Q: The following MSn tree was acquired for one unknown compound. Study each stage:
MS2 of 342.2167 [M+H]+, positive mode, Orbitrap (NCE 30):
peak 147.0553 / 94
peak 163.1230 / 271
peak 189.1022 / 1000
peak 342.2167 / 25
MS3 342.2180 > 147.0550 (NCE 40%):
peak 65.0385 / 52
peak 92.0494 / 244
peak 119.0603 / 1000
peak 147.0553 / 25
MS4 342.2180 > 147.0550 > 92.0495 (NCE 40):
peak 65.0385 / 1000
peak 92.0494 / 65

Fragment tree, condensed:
C20H28N3O2+ -(C12H21NO)-> C8H7N2O+ -(C2HNO)-> C6H6N+
Q: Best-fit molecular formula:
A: C20H27N3O2
Q: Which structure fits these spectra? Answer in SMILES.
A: O=C(Nc1ccccc1N1CCCC1)NC1C2CCOC2C12CCC2
